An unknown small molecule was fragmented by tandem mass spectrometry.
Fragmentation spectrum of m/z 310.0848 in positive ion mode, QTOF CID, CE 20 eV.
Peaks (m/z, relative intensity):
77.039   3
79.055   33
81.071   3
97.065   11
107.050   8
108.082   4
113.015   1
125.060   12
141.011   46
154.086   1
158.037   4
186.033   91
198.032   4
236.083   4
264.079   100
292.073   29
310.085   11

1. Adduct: [M+H]+
2. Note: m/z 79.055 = C6H7+
3. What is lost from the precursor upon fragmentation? CH2O2 (formic acid (or H2O + CO)) to 264.079
4. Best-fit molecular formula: C15H16ClNO4
5. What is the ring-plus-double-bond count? 8
6. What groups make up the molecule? carboxylic acid; amide; benzene ring; aryl chloride
7. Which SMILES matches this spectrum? O=C(COc1ccc(Cl)cc1)NC1CC(C(=O)O)C2CC12
8. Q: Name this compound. rac-(1R,2R,4S,5S)-4-[2-(4-chlorophenoxy)acetamido]bicyclo[3.1.0]hexane-2-carboxylic acid
